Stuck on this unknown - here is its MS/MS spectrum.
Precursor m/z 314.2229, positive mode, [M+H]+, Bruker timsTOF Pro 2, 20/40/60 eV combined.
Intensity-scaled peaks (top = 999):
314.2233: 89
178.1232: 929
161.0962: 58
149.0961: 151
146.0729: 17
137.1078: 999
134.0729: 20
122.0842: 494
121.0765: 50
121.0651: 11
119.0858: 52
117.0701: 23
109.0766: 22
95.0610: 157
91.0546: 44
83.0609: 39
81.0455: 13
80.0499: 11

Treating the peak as [M+H]+ leaves a neutral of 314.2229 - 1.0073 = 313.2156 Da.
Within 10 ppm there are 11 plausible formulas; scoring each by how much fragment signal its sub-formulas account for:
C11H29ClFN7 -0.2 ppm, 46%
C19H27N3O +0.7 ppm, 100%
C9H25F2N9O +1.9 ppm, 53%
C16H28FN3O2 -3.0 ppm, 97%
C12H24FN9 +5.6 ppm, 61%
Rather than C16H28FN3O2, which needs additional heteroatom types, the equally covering C19H27N3O is selected (+0.7 ppm, RDBE 8).
My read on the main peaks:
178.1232 C11H16NO+, loss of C8H12N2
161.0962 C11H13O+, loss of C8H15N3
149.0961 C10H13O+, loss of C9H15N3
137.1078 C8H13N2+, loss of C11H15NO
122.0842 C7H10N2+, loss of C12H18NO
121.0765 C7H9N2+, loss of C12H19NO
119.0858 C9H11+, loss of C10H17N3O
Structural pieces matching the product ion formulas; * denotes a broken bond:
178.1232 *N1CCc2cccc(OC)c2CC1
161.0962 *CCc1cccc(OC)c1CC*
137.1078 *Cc1c[nH]nc1C(C)(C)C
122.0842 *c1c[nH]nc1C(C)(C)C
We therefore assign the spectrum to COc1cccc2c1CCN(Cc1c[nH]nc1C(C)(C)C)CC2, a compound of formula C19H27N3O.
